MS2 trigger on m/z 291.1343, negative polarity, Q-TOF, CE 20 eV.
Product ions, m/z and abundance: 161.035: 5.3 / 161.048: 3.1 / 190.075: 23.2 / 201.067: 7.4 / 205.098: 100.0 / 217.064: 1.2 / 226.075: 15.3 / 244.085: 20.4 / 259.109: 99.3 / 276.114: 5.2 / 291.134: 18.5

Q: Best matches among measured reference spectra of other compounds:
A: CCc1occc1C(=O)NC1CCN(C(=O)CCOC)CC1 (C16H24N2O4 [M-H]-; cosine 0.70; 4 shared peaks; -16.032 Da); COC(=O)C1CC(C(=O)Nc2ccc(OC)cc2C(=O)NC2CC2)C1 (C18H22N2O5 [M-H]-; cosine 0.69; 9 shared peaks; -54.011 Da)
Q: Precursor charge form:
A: [M-H]-
Q: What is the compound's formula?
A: C15H20N2O4
Q: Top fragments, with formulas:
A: 276.114 C14H16N2O4-, 259.109 C14H15N2O3-, 244.085 C13H12N2O3-, 226.075 C13H10N2O2-, 205.098 C11H13N2O2-, 201.067 C11H9N2O2-, 190.075 C10H10N2O2-, 161.035 C8H5N2O2-
Q: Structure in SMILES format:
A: COCCC(=O)Nc1ccc(OC)cc1C(=O)NC1CC1
